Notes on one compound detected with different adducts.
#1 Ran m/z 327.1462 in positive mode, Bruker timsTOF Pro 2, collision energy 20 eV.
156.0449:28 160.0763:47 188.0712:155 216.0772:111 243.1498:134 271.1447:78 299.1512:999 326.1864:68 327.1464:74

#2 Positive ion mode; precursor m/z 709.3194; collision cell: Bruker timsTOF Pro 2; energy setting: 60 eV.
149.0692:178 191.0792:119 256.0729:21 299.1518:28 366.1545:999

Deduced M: 343.1655 from 327.1462 as [M+H-NH3]+, 343.1651 from 709.3194 as [2M+Na]+.
1. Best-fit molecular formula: C17H21N5O3
2. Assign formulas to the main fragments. from the [2M+Na]+ precursor, 366.1545 C17H21N5NaO3+, 149.0692 C6H10N2NaO+
3. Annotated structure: COc1ccc(-n2nnc(C(=O)N3CCCCC3C(N)=O)c2C)cc1
